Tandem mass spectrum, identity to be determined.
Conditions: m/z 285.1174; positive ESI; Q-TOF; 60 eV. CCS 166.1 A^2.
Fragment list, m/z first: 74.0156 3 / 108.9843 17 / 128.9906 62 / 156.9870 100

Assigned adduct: [M+H]+. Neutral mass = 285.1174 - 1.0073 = 284.1101 Da.
Of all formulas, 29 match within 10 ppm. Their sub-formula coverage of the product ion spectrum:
C10H19F2N2O3P 0.0 ppm, 91%
C9H15F3N4O3 +1.8 ppm, 91%
C12H17FN4OS -2.1 ppm, 100%
C14H18ClFN2O +3.4 ppm, 100%
Fragment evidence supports C14H18ClFN2O and C12H17FN4OS equally; accepted formula C14H18ClFN2O at +3.4 ppm with RDBE 6.
Observed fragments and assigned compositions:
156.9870 C7H3ClFO+, loss of C7H16N2
128.9906 C6H3ClF+, loss of C8H16N2O
108.9843 C6H2Cl+, loss of C8H17FN2O
It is 1-[1-(4-chloro-2-fluorobenzoyl)-3-methylpiperidin-2-yl]methanamine, C14H18ClFN2O; SMILES string CC1CCCN(C(=O)c2ccc(Cl)cc2F)C1CN.
